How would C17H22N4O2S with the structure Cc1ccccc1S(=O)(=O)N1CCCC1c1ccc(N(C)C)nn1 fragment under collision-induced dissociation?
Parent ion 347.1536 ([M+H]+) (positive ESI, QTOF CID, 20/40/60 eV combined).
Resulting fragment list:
91.055 [19%] | 119.061 [8%] | 133.077 [8%] | 134.084 [9%] | 163.110 [12%] | 164.118 [11%] | 176.119 [25%] | 347.154 [100%]
